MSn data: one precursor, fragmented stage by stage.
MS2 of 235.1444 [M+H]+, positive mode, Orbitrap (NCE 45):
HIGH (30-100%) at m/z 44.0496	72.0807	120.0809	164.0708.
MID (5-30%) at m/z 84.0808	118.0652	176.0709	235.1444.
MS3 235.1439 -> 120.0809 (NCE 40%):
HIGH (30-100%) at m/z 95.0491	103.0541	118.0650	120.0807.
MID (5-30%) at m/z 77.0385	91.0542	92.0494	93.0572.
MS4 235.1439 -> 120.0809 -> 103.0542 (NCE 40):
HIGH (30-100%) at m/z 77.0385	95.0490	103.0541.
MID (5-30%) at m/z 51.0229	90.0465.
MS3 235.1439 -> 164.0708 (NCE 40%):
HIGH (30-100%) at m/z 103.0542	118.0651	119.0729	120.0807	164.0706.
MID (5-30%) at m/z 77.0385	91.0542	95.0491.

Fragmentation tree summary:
C13H19N2O2+ -(C5H9NO2)-> C8H10N+ -(H3N)-> C8H7+
C13H19N2O2+ -(C4H9N)-> C9H10NO2+
1. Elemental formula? C13H18N2O2
2. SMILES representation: CCN1CCN(c2ccc(C(=O)O)cc2)CC1
3. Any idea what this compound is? 4-(4-ETHYLPIPERAZIN-1-YL)BENZOIC ACID
